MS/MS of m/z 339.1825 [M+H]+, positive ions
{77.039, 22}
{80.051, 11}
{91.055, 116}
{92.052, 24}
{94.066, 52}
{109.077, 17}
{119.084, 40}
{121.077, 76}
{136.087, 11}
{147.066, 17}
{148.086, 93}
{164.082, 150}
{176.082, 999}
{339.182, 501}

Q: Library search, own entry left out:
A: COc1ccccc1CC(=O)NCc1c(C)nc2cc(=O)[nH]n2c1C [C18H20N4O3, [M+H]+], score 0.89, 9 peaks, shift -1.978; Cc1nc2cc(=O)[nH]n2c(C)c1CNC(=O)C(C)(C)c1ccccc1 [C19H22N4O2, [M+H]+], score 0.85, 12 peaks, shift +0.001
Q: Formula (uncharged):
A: C19H22N4O2
Q: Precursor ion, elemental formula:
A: C19H23N4O2+
Q: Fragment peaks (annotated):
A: 176.082 C9H10N3O+; 164.082 C8H10N3O+; 91.055 C7H7+
Q: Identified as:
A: N-({5,7-dimethyl-2-oxo-1H,2H-pyrazolo[1,5-a]pyrimidin-6-yl}methyl)-2-methyl-3-phenylpropanamide
Q: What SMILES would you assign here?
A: c1cccc(CC(C)C(=O)NCc2c(C)nc3cc(=O)[nH]n3c2C)c1
Q: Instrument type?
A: Bruker timsTOF Pro 2
Q: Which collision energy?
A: stepped 20/40/60 eV
Q: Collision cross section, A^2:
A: 175.3
